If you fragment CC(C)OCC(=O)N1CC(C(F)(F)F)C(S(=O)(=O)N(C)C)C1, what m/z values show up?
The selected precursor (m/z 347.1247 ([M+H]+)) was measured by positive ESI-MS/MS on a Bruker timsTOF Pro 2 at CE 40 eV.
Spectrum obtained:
{"mass": [305.0785,259.0737,247.0733,202.0153,196.0585,150.0536,138.0535,128.0715,98.0407],
 "intensity": [0.08,0.04,0.21,0.41,0.03,0.16,1.00,0.03,0.04]}
Collision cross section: 171.3
